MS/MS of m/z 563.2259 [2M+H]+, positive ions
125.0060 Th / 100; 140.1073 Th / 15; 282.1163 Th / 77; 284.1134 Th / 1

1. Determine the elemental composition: C14H19NO3S
2. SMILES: N1(C(=O)c2cscc2C)CCCCC1CCC(=O)O
3. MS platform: Bruker timsTOF Pro 2
4. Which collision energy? 20/40/60 eV combined
5. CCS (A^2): 211.2
